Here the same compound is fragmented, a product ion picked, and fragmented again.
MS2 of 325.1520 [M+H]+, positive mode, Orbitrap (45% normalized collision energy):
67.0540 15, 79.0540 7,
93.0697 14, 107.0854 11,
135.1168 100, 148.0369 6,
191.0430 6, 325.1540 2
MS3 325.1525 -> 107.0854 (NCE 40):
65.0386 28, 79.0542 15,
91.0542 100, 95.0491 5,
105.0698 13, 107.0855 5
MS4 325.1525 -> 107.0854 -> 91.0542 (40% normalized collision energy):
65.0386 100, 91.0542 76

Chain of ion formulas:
C17H20F3N2O+ -(C9H9F3N2O)-> C8H11+ -(CH4)-> C7H7+
1. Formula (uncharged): C17H19F3N2O
2. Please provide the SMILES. O=C(Nc1ccc(F)c(F)c1F)NC12CC3CC(CC(C3)C1)C2
